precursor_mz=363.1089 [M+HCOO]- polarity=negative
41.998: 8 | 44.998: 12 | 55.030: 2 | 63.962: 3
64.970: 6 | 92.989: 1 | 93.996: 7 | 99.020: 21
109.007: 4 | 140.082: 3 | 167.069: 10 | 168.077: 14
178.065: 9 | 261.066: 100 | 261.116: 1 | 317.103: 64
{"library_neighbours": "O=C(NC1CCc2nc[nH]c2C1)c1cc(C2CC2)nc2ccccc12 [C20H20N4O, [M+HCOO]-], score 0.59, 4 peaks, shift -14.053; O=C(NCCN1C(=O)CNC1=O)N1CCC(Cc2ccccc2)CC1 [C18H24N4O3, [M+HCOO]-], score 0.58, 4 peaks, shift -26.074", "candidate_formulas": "C10H18N6O4S (-1.0 ppm), C17H18O6 (+1.1 ppm), C14H19FO7 (-2.5 ppm), C10H15F5N4O2 (-2.6 ppm); 30 CHNOPSFCl formulas within 5 ppm", "formula": "C10H18N6O4S", "neutral_losses": "CH2O2 (formic acid from the adduct) to 317.103", "diagnostic_ions": "41.998 = cyanate", "rdbe": "5", "smiles": "CNS(=O)(=O)N1CCN(C(=O)Cn2ncn(C)c2=O)CC1", "instrument": "Orbitrap ID-X", "collision_energy": "merged NCE 15/20/60"}
